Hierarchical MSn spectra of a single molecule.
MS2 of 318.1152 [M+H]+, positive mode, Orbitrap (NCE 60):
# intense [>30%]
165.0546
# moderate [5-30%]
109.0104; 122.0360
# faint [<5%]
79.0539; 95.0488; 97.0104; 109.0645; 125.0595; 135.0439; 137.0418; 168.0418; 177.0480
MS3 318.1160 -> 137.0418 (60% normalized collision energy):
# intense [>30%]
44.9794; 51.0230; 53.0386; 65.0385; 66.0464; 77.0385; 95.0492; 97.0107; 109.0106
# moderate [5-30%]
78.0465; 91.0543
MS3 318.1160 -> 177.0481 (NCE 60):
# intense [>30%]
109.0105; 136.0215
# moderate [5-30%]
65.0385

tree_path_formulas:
C17H20NO3S+ -(C9H11NO3)-> C8H9S+
Formula: C17H19NO3S
Smiles: COc1ccc(C(=O)NCC2(c3ccsc3)CC2)c(OC)c1
